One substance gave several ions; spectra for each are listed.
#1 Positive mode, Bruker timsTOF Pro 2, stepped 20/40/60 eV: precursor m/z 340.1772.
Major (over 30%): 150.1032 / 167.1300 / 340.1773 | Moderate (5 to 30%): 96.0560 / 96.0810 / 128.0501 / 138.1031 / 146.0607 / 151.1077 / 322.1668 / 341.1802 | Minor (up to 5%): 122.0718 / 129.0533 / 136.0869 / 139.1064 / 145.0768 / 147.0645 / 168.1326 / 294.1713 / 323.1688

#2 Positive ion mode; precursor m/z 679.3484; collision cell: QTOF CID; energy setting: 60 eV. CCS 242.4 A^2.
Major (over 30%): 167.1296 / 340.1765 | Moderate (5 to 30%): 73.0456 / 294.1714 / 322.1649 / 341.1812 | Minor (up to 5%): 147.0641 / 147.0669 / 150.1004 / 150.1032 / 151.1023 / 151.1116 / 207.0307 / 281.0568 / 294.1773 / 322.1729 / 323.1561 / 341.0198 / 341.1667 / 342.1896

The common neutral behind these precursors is 339.1699 from 340.1772 as [M+H]+, 339.1706 from 679.3484 as [2M+H]+.
FORMULA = C18H21N5O2
FRAGMENTS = from the [2M+H]+ precursor, 340.1765 C18H22N5O2+; 322.1649 C18H20N5O+; 294.1714 C17H20N5+; 167.1296 C8H15N4+; 150.1032 C8H12N3+
SMILES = c12ccccc1NC(=O)CC2C(=O)NCc1nnc2n1CCCCC2
